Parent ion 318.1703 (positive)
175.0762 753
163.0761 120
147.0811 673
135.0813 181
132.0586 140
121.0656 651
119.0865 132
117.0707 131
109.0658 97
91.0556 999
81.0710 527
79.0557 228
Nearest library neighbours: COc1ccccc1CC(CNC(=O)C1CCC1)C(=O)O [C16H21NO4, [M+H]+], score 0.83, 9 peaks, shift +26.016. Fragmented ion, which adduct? [M+H]+. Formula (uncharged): C18H23NO4. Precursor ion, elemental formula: C18H24NO4+. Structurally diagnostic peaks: 91.0556 = benzyl/tropylium. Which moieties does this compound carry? carboxylic acid; amide; methoxy; benzene ring. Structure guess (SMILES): COc1ccccc1CC(CNC(=O)C1CC1C1CC1)C(=O)O. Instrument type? Bruker timsTOF Pro 2. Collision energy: 40 eV. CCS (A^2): 174.5.
